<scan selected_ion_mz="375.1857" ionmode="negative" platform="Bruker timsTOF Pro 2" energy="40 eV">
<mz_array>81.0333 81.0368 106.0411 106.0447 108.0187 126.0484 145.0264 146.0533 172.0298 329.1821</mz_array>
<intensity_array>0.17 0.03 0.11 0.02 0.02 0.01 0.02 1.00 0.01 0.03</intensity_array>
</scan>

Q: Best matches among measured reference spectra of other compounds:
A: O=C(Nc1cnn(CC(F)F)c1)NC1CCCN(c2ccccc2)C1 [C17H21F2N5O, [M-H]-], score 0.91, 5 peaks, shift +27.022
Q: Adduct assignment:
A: [M+HCOO]-
Q: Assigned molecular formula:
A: C15H24F2N4O2
Q: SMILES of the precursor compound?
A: COCCC1(CNC(=O)Nc2cnn(CC(F)F)c2)CCCC1
Q: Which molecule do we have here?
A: 1-[1-(2,2-difluoroethyl)-1H-pyrazol-4-yl]-3-{[1-(2-methoxyethyl)cyclopentyl]methyl}urea
